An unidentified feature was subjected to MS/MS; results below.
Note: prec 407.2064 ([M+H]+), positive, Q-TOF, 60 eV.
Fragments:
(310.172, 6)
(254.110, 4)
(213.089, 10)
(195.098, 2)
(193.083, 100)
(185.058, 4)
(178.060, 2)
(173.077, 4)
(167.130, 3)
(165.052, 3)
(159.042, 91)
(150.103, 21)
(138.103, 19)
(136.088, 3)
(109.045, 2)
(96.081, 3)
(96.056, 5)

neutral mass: 406.1980
formula: C21H25F3N4O
smiles: O=C(NCc1nnc2n1CCCCC2)C1(c2cccc(C(F)(F)F)c2)CCCC1
